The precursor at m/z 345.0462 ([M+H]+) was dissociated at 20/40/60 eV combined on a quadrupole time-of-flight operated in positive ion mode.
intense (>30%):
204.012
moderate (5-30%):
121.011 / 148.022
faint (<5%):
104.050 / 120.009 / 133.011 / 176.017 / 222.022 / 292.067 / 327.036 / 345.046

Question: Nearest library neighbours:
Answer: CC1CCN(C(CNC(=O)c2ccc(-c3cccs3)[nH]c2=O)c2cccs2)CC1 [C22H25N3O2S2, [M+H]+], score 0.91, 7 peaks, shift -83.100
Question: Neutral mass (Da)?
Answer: 344.0386
Question: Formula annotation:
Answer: C17H13ClN2O2S
Question: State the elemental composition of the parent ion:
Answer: C17H14ClN2O2S+
Question: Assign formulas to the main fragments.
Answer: 327.036 C17H12ClN2OS+, 204.012 C10H6NO2S+, 148.022 C8H6NS+
Question: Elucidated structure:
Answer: Cc1cc(Cl)ccc1NC(=O)c1ccc(-c2cccs2)[nH]c1=O
